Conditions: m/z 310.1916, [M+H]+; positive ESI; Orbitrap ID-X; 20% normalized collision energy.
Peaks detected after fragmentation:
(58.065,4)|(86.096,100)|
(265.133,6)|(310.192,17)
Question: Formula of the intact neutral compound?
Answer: C19H23N3O
Question: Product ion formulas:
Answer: 265.133 C17H17N2O+; 86.096 C5H12N+; 58.065 C3H8N+
Question: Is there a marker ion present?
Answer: 58.065 = dimethyliminium
Question: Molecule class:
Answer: Organoheterocyclic compounds > Benzopyrazoles > Indazoles
Question: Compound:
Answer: Benzydamine
Question: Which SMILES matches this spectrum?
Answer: CN(C)CCCOc1nn(Cc2ccccc2)c2ccccc12
